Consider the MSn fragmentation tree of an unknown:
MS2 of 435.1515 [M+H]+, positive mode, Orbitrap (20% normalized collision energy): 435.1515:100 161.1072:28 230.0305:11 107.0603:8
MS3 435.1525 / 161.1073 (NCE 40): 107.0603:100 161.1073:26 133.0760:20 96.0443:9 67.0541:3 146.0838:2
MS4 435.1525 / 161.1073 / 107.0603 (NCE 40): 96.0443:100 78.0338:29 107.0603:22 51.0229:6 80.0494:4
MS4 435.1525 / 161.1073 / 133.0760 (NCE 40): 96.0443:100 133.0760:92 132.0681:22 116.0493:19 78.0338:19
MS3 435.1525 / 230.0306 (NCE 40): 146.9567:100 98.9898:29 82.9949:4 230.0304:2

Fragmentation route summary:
C20H27N4O3S2+, minus C10H14N2O3S2 gives C10H13N2+, minus C4H6 gives C6H7N2+
C20H27N4O3S2+, minus C10H14N2O3S2 gives C10H13N2+, minus C2H4 gives C8H9N2+
C20H27N4O3S2+, minus C11H15N3O gives C9H12NO2S2+
Assigned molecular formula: C20H26N4O3S2. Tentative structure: O=C(NC1CCN(c2ccccn2)CC1)C1CCCCN1S(=O)(=O)c1cccs1.
